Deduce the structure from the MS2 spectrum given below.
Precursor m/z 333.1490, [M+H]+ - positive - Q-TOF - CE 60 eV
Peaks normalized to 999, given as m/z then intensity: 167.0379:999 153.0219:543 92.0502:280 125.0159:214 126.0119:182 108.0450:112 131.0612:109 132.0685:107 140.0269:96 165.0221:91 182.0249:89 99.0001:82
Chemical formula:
C17H21ClN4O
Give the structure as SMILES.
CN(C)Cc1ccc(C(=O)Nc2cccc(Cl)c2N(C)C)cn1
Proposed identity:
N-[3-chloro-2-(dimethylamino)phenyl]-6-[(dimethylamino)methyl]pyridine-3-carboxamide
